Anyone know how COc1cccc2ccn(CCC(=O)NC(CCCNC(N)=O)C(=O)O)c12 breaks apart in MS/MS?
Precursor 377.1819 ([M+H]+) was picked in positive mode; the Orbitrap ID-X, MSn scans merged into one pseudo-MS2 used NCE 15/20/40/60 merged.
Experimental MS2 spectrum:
m/z	160.076	360.155	132.081	130.065	77.038	103.054	70.065	148.076	95.049	117.057	202.086	377.182	159.076	91.054	105.045	113.071	316.166	118.065	128.049	115.087
INTENSITY	999	634	328	299	174	141	108	106	90	90	86	38	36	33	32	30	28	24	23	21
annotation	C10H10NO+	C18H22N3O5+	C9H10N+	C9H8N+	C6H5+	-	C4H8N+	C9H10NO+	-	C8H7N+	C12H12NO2+	C18H25N4O5+	C6H11N2O3+	-	-	C5H9N2O+	C17H22N3O3+	C8H8N+	C9H6N+	C5H11N2O+
